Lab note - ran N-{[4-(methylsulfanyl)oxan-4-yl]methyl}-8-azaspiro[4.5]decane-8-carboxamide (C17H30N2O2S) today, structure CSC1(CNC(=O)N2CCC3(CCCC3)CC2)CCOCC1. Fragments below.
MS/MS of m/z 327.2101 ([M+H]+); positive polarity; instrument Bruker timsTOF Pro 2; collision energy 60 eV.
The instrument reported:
81.0707  100% "C6H9+" | 95.0865  48% "C7H11+" | 79.0552  35% "C6H7+" | 140.1442  27% "C9H18N+" | 166.1238  19% "C10H16NO+" | 77.0396  13% "C6H5+" | 93.0706  12% "C7H9+" | 123.1174  12% "C9H15+" | 97.0654  11% "C6H9O+" | 121.1021  7% "C9H13+" | 109.1019  7% "C8H13+" | 124.1124  7% "C8H14N+" | 115.0584  7% "C6H11S+" | 138.1285  6% "C9H16N+" | 110.0983  6% "C7H12N+" | 138.0926  5% "C8H12NO+"
CCS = 183.6
